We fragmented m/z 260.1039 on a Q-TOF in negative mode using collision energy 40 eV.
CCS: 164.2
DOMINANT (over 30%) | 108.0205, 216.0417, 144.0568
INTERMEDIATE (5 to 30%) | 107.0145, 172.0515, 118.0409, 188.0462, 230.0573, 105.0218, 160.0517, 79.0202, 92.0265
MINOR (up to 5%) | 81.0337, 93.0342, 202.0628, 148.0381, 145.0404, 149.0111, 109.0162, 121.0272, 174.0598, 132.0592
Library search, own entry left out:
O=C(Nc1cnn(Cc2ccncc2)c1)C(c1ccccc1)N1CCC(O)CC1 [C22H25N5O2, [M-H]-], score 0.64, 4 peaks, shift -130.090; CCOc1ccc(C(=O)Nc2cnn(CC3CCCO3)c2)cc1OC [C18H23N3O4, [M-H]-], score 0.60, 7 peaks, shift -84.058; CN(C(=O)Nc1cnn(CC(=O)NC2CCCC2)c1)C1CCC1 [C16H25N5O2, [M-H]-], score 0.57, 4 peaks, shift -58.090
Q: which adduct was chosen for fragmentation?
[M-H]-
So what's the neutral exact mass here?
261.1113
Write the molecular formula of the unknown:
C13H15N3O3
Elucidated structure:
CCOc1ccc(C(=O)Nc2cc[nH]n2)cc1OC
